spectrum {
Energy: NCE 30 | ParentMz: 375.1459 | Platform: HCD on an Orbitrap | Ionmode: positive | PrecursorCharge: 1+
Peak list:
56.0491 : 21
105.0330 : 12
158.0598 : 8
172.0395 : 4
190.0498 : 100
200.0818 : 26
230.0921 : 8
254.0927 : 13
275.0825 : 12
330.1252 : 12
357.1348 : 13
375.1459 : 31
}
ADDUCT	[M+H]+
FORMULA	C21H18N4O3
SMILES	Cc1c(NC(=O)c2cc(-c3ccccc3)on2)c(=O)n(-c2ccccc2)n1C
